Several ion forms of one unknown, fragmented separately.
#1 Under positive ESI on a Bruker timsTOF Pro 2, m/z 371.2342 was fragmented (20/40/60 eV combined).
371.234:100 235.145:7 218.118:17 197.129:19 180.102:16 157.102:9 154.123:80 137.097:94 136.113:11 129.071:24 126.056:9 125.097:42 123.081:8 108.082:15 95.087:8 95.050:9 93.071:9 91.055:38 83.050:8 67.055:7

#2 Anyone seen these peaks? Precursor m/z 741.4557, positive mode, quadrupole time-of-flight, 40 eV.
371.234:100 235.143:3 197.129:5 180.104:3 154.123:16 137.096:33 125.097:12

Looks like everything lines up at 370.2269 from 371.2342 as [M+H]+; 370.2242 from 741.4557 as [2M+H]+ neutral.
{"formula": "C22H30N2O3", "fragments": "from the [M+H]+ precursor, 154.123 C9H16NO+; 137.097 C9H13O+; 129.071 C10H9+; 125.097 C8H13O+; 91.055 C7H7+", "smiles": "O=C(NCC1(c2ccccc2)CCOCC1)N1CC2(CCCO2)C1C1CC1", "name": "1-cyclopropyl-N-[(4-phenyloxan-4-yl)methyl]-5-oxa-2-azaspiro[3.4]octane-2-carboxamide"}
